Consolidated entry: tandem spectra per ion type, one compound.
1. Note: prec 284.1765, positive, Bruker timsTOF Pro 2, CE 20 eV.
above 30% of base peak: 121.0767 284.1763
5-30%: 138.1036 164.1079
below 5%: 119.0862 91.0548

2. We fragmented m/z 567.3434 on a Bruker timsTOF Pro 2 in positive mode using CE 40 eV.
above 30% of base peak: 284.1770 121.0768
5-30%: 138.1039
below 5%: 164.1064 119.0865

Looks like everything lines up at 283.1692 from 284.1765 as [M+H]+; 283.1681 from 567.3434 as [2M+H]+ neutral.
1. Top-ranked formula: C17H21N3O
2. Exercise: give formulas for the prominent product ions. from the [2M+H]+ precursor, 284.1770 C17H22N3O+; 138.1039 C7H12N3+; 121.0768 C7H9N2+
3. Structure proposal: CCC(C(=O)NC1CCc2cn[nH]c2C1)c1ccccc1
4. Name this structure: 2-phenyl-N-(4,5,6,7-tetrahydro-1H-indazol-6-yl)butanamide
